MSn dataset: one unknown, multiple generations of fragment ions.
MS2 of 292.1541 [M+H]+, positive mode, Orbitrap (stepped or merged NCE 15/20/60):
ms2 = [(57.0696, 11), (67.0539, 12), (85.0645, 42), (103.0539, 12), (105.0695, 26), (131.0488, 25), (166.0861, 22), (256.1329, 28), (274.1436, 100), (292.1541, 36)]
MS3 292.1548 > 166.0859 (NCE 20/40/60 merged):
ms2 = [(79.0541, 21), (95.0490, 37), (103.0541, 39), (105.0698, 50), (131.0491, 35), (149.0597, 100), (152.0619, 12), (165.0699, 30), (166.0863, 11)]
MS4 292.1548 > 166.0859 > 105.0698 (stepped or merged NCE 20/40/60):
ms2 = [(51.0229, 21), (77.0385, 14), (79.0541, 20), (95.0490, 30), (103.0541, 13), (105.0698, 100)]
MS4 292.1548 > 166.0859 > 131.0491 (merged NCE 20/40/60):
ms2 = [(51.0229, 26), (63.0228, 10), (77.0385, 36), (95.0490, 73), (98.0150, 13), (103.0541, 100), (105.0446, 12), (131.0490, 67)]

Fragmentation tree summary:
C16H22NO4+ -(C7H10O2)-> C9H12NO2+ -(CH3NO2)-> C8H9+
C16H22NO4+ -(C7H10O2)-> C9H12NO2+ -(H5NO)-> C9H7O+
Give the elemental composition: C16H21NO4
In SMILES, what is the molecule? O=C(CC1CCCCO1)NCCc1cccc(C(=O)O)c1
